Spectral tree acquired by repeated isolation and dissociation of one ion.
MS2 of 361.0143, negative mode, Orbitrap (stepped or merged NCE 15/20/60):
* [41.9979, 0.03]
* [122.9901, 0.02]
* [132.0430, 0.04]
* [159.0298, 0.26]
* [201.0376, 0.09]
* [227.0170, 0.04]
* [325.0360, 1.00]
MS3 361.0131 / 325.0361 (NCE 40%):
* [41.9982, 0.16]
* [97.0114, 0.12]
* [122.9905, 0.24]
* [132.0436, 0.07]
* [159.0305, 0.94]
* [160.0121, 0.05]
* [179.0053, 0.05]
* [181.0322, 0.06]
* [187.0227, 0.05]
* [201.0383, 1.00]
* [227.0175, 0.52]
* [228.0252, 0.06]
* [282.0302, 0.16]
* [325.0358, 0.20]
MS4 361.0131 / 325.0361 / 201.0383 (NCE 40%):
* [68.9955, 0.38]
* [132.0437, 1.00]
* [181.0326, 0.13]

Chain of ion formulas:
C13H9ClF3N4OS-, minus ClH gives C13H8F3N4OS-, minus C6H4OS gives C7H4F3N4-
Q: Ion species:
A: [M+Cl]-
Q: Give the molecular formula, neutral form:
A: C13H9F3N4OS
Q: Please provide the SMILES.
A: c12cc(C(F)(F)F)nn1cc(NC(=O)Cc1cccs1)cn2
